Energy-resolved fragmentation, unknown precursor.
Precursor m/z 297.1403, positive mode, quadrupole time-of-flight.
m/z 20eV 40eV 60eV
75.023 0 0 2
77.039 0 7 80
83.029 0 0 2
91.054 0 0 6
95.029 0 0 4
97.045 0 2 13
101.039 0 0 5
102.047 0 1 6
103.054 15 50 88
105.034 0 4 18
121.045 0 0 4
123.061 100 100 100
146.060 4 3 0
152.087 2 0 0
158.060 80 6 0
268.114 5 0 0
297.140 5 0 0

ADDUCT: [M+H]+
FORMULA: C18H17FN2O
SMILES: Cc1cc(CNCc2ncc(-c3ccccc3)o2)ccc1F
